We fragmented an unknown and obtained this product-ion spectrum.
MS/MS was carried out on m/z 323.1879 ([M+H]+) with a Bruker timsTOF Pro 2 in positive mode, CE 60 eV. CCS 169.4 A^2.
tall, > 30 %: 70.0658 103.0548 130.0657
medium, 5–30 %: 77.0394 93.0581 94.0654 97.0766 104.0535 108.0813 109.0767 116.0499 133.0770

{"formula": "C19H22N4O", "smiles": "Cc1n[nH]c(C)c1C1CCCN1C(=O)CCc1ccc(C#N)cc1"}
